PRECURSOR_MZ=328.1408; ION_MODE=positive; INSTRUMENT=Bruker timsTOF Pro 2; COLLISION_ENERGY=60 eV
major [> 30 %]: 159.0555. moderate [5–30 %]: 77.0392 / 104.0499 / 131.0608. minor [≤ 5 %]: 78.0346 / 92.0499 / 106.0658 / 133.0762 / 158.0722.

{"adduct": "[M+H]+", "formula": "C16H17N5O3", "smiles": "Cc1ccn2ncc(C(=O)NC3COCC3Oc3cn[nH]c3)c2c1", "name": "5-methyl-N-[(3S,4S)-4-(1H-pyrazol-4-yloxy)oxolan-3-yl]pyrazolo[1,5-a]pyridine-3-carboxamide"}
